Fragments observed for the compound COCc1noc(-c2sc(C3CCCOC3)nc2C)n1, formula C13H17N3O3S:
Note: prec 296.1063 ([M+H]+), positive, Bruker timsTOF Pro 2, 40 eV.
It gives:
m/z | I | label
:--- | :--- | :---
140.017 | 1000 | C6H6NOS+
210.059 | 814 | 
166.041 | 709 | 
182.064 | 704 | C9H12NOS+
152.054 | 562 | C8H10NS+
112.023 | 505 | C5H6NS+
152.020 | 491 | 
164.054 | 468 | C9H10NS+
111.027 | 340 | 
192.049 | 334 | 
252.081 | 309 | C11H14N3O2S+
194.039 | 295 | C8H8N3OS+
